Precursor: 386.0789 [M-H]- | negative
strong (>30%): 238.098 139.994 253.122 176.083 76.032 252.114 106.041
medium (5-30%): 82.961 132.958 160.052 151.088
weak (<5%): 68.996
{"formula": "C16H16F3N3O3S", "fragments": "253.122 C15H15N3O-, 238.098 C14H12N3O-, 176.083 C9H10N3O-", "smiles": "Cc1cc(NC(=O)c2ccc(S(=O)(=O)C(F)(F)F)cc2)nc(C(C)C)n1", "name": "N-[6-methyl-2-(propan-2-yl)pyrimidin-4-yl]-4-trifluoromethanesulfonylbenzamide", "instrument": "Bruker timsTOF Pro 2", "collision_energy": "60 eV", "ccs": "192.1"}
